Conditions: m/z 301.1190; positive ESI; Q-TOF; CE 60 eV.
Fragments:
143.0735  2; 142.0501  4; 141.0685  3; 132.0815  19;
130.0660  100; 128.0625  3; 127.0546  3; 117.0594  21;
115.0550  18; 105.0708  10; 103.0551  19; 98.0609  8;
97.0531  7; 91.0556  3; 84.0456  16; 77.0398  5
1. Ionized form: [M+H]+
2. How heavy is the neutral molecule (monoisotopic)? 300.1110
3. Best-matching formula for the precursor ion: C16H17N2O4+
4. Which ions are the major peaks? 132.0815 C9H10N+, 130.0660 C9H8N+, 117.0594 C8H7N+, 115.0550 C9H7+, 103.0551 C8H7+
5. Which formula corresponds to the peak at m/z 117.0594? C8H7N+
6. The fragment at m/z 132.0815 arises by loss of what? C7H7NO4
7. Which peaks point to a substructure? 91.0556 = benzyl/tropylium; 77.0398 = phenyl
8. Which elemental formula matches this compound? C16H16N2O4
9. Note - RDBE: 10
10. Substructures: carboxylic acid; amide; benzene ring
11. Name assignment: 2-(2,4-dimethyl-1,3-oxazole-5-carbonyl)-1,2,3,4-tetrahydroisoquinoline-3-carboxylic acid
12. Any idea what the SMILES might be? Cc1nc(C)c(C(=O)N2Cc3ccccc3CC2C(=O)O)o1
